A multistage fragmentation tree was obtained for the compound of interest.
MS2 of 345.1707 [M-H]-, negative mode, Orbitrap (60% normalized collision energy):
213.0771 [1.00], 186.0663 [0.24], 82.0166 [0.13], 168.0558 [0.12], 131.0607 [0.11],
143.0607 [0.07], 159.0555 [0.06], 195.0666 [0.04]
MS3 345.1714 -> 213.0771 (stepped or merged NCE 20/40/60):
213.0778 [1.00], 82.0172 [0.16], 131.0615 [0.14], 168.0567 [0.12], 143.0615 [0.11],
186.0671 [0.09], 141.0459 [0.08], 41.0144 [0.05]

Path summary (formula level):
C21H21N4O- -(C10H12)-> C11H9N4O-
From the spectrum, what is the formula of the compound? C21H22N4O. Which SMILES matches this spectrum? CC(CCc1ccccc1)N1CC(O)=C(c2nc3ccccc3[nH]2)C1=N.
